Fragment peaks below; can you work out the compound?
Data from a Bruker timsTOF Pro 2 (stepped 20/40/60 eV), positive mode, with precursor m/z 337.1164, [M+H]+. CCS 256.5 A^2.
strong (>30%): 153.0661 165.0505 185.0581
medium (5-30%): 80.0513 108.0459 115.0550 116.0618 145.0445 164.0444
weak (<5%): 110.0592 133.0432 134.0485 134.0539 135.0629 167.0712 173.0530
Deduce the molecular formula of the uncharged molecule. C17H15F3N2O2. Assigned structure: O=C(NC1(C(F)(F)F)CCc2ccccc21)c1cc(C2CC2)no1. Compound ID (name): 3-cyclopropyl-N-[1-(trifluoromethyl)-2,3-dihydro-1H-inden-1-yl]-1,2-oxazole-5-carboxamide.
